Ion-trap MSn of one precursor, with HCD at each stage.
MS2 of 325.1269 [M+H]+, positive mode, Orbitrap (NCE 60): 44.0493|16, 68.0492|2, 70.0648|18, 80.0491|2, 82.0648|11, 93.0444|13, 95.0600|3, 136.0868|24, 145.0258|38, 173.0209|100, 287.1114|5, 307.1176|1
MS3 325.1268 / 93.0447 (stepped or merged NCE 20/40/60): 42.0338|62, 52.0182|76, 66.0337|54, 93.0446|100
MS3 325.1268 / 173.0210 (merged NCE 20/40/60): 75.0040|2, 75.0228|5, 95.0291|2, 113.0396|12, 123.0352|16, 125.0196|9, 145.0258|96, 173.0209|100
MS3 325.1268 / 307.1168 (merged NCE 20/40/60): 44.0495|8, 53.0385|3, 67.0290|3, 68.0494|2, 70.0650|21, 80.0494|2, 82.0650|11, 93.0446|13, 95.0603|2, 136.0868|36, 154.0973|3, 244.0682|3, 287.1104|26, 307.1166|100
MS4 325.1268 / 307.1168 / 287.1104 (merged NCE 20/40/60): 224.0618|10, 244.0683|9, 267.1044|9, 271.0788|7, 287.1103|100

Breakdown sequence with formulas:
C15H16F3N4O+, minus C10H11F3N2O gives C5H5N2+
C15H16F3N4O+, minus C7H12N4 gives C8H4F3O+
C15H16F3N4O+, minus H2O gives C15H14F3N4+, minus FH gives C15H13F2N4+
formula: C15H15F3N4O
smiles: CN(C)c1ccnc(CNC(=O)c2ccccc2C(F)(F)F)n1
